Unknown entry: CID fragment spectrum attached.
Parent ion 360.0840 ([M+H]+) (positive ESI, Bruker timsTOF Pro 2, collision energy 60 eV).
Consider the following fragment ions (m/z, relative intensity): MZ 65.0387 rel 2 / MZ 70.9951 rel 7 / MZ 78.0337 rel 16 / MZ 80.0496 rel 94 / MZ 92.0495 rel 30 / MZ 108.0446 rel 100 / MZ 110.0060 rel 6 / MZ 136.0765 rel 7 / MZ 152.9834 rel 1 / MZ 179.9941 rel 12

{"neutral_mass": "359.0762", "formula": "C17H17N3O2S2", "rdbe": "11", "smiles": "c1(CC(=O)NCc2cccnc2OCC)csc(-c2ccsc2)n1"}
